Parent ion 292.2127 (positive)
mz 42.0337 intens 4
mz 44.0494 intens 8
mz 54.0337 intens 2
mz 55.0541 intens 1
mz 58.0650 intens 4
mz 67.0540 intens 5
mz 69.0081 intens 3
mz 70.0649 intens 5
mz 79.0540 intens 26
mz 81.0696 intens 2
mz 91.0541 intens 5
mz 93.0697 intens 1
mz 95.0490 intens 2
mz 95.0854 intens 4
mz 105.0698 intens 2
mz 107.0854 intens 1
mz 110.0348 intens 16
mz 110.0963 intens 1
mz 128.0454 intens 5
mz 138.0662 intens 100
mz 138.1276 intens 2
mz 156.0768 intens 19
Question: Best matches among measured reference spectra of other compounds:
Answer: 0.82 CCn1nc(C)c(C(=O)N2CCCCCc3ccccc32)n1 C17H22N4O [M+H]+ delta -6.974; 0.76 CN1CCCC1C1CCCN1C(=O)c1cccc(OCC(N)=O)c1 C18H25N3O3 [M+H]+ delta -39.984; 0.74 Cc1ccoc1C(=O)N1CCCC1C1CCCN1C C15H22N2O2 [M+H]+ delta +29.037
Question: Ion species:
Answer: [M+H]+
Question: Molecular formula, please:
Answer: C15H25N5O
Question: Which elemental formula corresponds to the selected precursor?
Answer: C15H26N5O+
Question: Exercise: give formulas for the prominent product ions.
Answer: 138.0662 C6H8N3O+; 110.0348 C4H4N3O+; 79.0540 C6H7+; 67.0540 C5H7+; 44.0494 C2H6N+
Question: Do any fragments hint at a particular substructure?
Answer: 70.0649 = pyrrolinium (proline/pyrrolidine immonium)
Question: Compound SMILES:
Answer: CCn1nc(C)c(C(=O)N2CCC3(CCCN3C)CC2)n1
Question: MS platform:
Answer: Orbitrap ID-X
Question: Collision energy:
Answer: 60% (normalized)
